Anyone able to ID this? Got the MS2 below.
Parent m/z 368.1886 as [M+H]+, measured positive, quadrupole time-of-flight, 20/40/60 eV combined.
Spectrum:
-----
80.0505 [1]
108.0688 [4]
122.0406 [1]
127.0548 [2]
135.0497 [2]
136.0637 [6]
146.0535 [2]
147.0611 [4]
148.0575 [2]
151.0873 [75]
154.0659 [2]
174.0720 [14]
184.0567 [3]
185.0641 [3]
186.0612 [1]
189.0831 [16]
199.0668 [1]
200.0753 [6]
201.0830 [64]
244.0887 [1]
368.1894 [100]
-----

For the [M+H]+ case the neutral comes to 368.1886 - 1.0073 = 367.1813 Da.
Of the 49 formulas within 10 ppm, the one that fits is C20H22FN5O (+1.3 ppm, RDBE 12).
Formulas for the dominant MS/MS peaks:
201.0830 C12H10FN2+, loss of C8H13N3O
200.0753 C12H9FN2+, loss of C8H14N3O
189.0831 C11H10FN2+, loss of C9H13N3O
184.0567 C12H7FN+, loss of C8H16N4O
174.0720 C11H9FN+, loss of C9H14N4O
151.0873 C8H11N2O+, loss of C12H12FN3
Annotated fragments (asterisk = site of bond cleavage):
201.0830 *CCc1c(C*)ncn1-c1ccc(F)cc1
200.0753 *CCc1c(C*)ncn1-c1ccc(F)cc1
151.0873 *C(=O)c1cc(C(C)C)n(C)n1
Conclusion: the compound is C1c2ncn(-c3ccc(F)cc3)c2CCN1C(=O)c1cc(C(C)C)n(C)n1, formula C20H22FN5O.
